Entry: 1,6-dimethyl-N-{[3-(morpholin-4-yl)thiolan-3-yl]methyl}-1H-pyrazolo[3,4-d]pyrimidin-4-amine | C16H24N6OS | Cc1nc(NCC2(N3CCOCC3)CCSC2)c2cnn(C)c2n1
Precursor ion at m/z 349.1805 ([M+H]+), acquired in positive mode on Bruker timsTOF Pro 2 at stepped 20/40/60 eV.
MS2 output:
Strong [30-100%] at m/z 349.181 [C16H25N6OS+] 262.112 [C12H16N5S+] 186.095 [C9H16NOS+] 99.027 [C5H7S+].
Medium [5-30%] at m/z 176.093 [C8H10N5+] 164.093 [C7H10N5+] 147.067 [C7H7N4+] 140.107 [C8H14NO+] 100.076 [C5H10NO+].
Weak [0-5%] at m/z 264.108 178.109 [C8H12N5+] 172.079 [C8H14NOS+] 101.022 97.011 [C5H5S+] 88.076 [C4H10NO+] 65.039.
